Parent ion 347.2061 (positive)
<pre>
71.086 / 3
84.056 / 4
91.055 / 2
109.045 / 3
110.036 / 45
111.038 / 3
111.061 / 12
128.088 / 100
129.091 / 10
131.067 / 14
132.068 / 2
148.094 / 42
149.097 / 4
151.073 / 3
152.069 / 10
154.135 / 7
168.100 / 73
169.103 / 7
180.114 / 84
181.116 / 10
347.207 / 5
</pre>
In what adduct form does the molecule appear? [M+H]+. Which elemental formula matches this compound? C16H25F3N4O. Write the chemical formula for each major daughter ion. 180.114 C9H14N3O+, 168.100 C7H13F3N+, 154.135 C8H16N3+, 152.069 C6H9F3N+, 148.094 C7H12F2N+, 131.067 C7H9F2+, 128.088 C7H11FN+, 110.036 C4H4N3O+. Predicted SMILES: n1(CCC(C)C)ccc(NC(=O)N2CCC(C(F)(F)F)C2(C)C)n1. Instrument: Bruker timsTOF Pro 2. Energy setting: 40 eV. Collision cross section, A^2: 184.6.
